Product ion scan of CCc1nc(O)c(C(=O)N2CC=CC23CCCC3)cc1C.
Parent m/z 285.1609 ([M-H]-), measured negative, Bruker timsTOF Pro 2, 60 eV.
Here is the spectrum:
108.0457 ... 100%
134.0610 ... 35%
136.0768 ... 23%
121.0530 ... 17%
107.0380 ... 9%
132.0464 ... 8%
92.0508 ... 4%
106.0298 ... 3%
